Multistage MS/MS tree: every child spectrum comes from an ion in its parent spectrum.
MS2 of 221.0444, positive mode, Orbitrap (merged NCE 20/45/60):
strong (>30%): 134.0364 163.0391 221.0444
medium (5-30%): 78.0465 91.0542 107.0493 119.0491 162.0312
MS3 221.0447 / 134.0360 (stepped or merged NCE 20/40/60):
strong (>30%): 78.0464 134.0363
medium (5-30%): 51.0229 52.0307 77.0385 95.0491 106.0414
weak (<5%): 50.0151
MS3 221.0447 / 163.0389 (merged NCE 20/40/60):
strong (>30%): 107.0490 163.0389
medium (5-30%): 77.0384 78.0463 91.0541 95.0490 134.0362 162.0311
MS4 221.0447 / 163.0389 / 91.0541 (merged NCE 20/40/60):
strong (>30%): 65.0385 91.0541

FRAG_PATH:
C11H9O5+, minus C3H3O3 gives C8H6O2+
C11H9O5+, minus C2H2O2 gives C9H7O3+
{"adduct": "[M+H]+", "formula": "C11H8O5", "smiles": "O=C(O)COc1ccc2ccc(=O)oc2c1"}
